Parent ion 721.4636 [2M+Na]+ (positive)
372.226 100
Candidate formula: C19H31N3O3. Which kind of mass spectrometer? Bruker timsTOF Pro 2. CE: 40 eV. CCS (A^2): 257.4.
